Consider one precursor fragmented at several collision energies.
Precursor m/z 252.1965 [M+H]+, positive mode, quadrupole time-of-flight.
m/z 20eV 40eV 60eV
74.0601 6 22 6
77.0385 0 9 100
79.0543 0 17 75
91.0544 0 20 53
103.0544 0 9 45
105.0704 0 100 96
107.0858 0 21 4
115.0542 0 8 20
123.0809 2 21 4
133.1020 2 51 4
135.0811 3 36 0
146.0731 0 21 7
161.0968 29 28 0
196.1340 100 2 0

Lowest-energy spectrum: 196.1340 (C11H18NO2+) on top. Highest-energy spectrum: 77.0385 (C6H5+) on top.
FORMULA	C15H25NO2
SMILES	Cc1ccc(OCC(O)CNC(C)(C)C)cc1C
NAME	1-(tert-butylamino)-3-(3,4-dimethylphenoxy)propan-2-ol
